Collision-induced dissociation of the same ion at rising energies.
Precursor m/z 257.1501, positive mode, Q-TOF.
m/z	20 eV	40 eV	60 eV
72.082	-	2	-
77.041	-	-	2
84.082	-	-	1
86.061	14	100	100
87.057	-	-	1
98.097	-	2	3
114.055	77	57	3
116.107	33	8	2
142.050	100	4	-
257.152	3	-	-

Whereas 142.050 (C6H8NO3+) is the most intense fragment under gentle conditions, 86.061 (C4H8NO+) prevails under harsh ones.
{"adduct": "[M+H]+", "fragments": "142.050 C6H8NO3+; 116.107 C6H14NO+; 114.055 C5H8NO2+; 86.061 C4H8NO+", "formula": "C12H20N2O4", "smiles": "C1C(C)OCCCN1C(=O)CN1CCOCC1=O"}
